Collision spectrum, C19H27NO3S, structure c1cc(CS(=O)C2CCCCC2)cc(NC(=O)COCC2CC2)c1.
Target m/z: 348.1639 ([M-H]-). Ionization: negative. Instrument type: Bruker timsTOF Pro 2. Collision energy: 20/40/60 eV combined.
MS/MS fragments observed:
mz 105.0585 abund 5; mz 132.0455 abund 16; mz 162.0561 abund 3; mz 217.1112 abund 100; mz 248.0751 abund 2; mz 266.0862 abund 8; mz 348.1653 abund 10
